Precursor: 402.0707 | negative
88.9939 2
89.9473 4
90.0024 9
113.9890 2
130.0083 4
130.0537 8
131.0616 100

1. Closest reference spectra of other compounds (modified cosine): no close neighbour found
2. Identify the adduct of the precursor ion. [M-H]-
3. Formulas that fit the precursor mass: C12H22Cl2F3NO6 (+0.9 ppm), C20H16F2NO4P (-1.3 ppm), C17H17N5O3S2 (+1.7 ppm), C20H8F3N7 (-3.4 ppm); 201 CHNOPSFCl formulas within 10 ppm
4. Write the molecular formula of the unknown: C17H17N5O3S2
5. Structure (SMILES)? Cc1ccc(Nc2nnc(SCC(=O)NC(=O)NCc3ccco3)s2)cc1
6. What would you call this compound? 1-[(furan-2-yl)methyl]-3-[2-({5-[(4-methylphenyl)amino]-1,3,4-thiadiazol-2-yl}sulfanyl)acetyl]urea
7. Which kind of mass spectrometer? Bruker timsTOF Pro 2
8. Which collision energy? 60 eV
9. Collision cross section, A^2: 202.3
